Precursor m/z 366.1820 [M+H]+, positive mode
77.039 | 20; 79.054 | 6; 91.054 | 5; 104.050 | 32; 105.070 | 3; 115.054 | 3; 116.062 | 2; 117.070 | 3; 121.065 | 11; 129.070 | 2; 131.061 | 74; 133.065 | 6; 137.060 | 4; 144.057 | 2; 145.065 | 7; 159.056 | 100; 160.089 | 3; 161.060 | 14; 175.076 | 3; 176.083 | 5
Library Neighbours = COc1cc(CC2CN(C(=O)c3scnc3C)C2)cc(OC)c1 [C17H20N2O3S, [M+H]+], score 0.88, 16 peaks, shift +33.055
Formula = C21H23N3O3
Groups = amide; methoxy; benzene ring; pyridine; pyrrolidine; imidazole
Smiles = c1c(C(=O)N2CCCC2c2ccc(OC)cc2OC)nc2cc(C)ccn12
Instrument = Bruker timsTOF Pro 2
Collision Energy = 60 eV
Ccs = 189.5
